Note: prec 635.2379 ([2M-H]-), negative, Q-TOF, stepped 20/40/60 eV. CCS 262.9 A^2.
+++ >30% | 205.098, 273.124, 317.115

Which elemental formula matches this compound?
C16H18N2O5
Precursor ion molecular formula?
C32H35N4O10-
What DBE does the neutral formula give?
9
Suggested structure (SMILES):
O=C(Nc1ccc(NC(=O)C2(C(=O)O)CC2)cc1)C1CCCO1
